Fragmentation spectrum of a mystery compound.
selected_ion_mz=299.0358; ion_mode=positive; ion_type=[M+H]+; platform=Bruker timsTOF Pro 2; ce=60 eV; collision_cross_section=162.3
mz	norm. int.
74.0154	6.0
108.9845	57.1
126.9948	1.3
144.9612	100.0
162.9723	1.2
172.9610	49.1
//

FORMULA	C13H12Cl2N2O2
SMILES	O=C(c1ccc(Cl)cc1Cl)N(C)Cc1cc(C)on1
